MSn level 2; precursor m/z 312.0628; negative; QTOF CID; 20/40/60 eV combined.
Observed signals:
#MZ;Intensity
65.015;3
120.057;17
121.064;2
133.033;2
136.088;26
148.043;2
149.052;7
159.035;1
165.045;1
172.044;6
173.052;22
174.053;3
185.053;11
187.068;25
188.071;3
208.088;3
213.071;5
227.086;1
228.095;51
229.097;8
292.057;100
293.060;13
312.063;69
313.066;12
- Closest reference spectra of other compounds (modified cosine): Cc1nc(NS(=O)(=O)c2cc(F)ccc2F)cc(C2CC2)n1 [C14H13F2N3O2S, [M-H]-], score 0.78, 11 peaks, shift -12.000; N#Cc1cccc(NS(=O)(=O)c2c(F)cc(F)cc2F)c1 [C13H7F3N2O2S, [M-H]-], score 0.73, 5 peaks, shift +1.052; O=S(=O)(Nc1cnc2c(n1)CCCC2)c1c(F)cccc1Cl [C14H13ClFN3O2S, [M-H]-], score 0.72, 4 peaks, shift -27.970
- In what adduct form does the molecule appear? [M-H]-
- What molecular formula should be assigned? C13H13F2N3O2S
- Write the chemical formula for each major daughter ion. 292.057 C13H11FN3O2S-, 136.088 C7H10N3-, 120.057 C6H6N3-
- Calculate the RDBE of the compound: 8
- Molecular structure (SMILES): CCc1cc(NS(=O)(=O)c2ccc(F)cc2F)nc(C)n1
